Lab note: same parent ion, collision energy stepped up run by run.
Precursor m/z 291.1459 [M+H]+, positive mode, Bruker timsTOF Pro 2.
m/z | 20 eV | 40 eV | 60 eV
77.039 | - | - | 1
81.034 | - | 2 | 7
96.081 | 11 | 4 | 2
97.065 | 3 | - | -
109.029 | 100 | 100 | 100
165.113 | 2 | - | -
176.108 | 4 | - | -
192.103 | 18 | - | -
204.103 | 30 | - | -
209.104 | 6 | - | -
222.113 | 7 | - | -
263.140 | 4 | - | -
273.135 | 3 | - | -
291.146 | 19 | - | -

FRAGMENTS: 204.103 C12H14NO2+, 192.103 C11H14NO2+, 109.029 C6H5O2+, 96.081 C6H10N+
FORMULA: C14H18N4O3
SMILES: Cc1ccoc1C(=O)N1CCCC(O)(Cn2ccnn2)C1
